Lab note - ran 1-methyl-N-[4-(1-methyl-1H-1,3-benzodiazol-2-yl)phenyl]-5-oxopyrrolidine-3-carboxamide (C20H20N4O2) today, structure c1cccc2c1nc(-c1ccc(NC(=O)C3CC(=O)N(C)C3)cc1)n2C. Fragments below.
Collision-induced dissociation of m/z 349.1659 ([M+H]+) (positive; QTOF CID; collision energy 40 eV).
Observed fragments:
223.1103 (30) 224.1188 (64)(C14H14N3+) 225.1022 (67)
250.0985 (42)(C15H12N3O+) 278.1294 (1000)(C17H16N3O+) 306.1244 (421)(C18H16N3O2+)
318.1246 (167)(C19H16N3O2+) 349.1663 (150)(C20H21N4O2+)
CCS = 194.4
